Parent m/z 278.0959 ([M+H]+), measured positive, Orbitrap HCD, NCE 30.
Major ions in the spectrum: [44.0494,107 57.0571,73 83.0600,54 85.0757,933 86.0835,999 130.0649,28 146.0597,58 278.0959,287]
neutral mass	277.0885
precursor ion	C13H16N3O2S+
fragments	86.0835 C4H10N2+; 85.0757 C4H9N2+; 44.0494 C2H6N+
formula	C13H15N3O2S
rdbe	8
groups	secondary amine, sulfonamide, benzene ring, pyridine, piperazine
smiles	S(=O)(=O)(c1cccc2ncccc12)N1CCNCC1
